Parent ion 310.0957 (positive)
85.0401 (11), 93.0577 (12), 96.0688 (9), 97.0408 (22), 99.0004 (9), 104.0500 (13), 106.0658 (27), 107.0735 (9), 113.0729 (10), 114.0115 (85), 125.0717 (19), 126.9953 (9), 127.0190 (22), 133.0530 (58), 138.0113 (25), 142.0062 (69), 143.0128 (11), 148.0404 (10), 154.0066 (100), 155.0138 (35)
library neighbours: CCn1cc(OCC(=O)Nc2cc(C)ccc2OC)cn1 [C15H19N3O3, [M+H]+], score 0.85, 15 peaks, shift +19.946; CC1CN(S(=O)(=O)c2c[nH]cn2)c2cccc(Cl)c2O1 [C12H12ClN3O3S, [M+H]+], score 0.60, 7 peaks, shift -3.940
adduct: [M+H]+
neutral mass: 309.0880
formula: C14H16ClN3O3
fragments: 154.0066 C7H5ClNO+; 142.0062 C6H5ClNO+; 138.0113 C7H5ClN+; 125.0717 C6H9N2O+; 114.0115 C5H5ClN+; 106.0658 C7H8N+; 104.0500 C7H6N+; 97.0408 C4H5N2O+
smiles: CCn1cc(OCC(=O)Nc2cc(Cl)ccc2OC)cn1
instrument: Bruker timsTOF Pro 2
collision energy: 60 eV
ccs: 179.9
